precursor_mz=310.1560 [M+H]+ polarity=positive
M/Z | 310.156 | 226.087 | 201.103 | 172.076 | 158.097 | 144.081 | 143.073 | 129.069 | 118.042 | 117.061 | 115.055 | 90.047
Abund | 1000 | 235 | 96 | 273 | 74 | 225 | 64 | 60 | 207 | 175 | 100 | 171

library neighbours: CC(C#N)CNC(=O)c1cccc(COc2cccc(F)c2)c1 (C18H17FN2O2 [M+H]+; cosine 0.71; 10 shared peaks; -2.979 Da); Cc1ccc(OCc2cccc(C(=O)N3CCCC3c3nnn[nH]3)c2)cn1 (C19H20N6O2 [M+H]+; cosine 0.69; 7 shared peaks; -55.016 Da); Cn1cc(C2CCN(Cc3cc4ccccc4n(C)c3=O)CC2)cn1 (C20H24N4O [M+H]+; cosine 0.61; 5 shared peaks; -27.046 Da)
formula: C18H19N3O2
precursor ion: C18H20N3O2+
smiles: c1ccc(C(=O)NCC(C)C#N)cc1COc1ccc(C)nc1
instrument: Bruker timsTOF Pro 2
collision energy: 20/40/60 eV combined
ccs: 168.0
